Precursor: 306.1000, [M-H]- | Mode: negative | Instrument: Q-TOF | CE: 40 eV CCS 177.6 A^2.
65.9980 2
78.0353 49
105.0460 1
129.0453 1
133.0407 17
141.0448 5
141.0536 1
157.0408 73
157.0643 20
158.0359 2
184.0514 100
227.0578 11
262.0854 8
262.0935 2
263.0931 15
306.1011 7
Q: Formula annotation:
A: C16H13N5O2
Q: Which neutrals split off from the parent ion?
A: CHNO (isocyanic acid) to 263.0931
Q: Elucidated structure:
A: n1(-c2ccc(NC(=O)c3ccncc3)cc2)ccc(C(N)=O)n1
